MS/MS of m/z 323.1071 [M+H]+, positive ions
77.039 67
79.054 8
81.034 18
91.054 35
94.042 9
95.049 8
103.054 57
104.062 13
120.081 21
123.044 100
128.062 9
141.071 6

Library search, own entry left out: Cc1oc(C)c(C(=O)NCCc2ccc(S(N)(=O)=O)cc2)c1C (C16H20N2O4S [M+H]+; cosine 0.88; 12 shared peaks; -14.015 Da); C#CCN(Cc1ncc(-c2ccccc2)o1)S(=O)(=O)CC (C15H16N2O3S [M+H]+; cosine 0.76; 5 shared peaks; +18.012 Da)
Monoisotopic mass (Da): 322.0987
Neutral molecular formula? C15H18N2O4S
Main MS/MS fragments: 123.044 C7H7O2+; 120.081 C8H10N+; 103.054 C8H7+; 91.054 C7H7+; 77.039 C6H5+
Exam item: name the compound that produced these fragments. 2,5-dimethyl-N-[2-(4-sulfamoylphenyl)ethyl]furan-3-carboxamide
Enter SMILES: c1(CCNC(=O)c2cc(C)oc2C)ccc(S(N)(=O)=O)cc1
Which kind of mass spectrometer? Bruker timsTOF Pro 2
Energy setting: 60 eV
CCS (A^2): 169.9
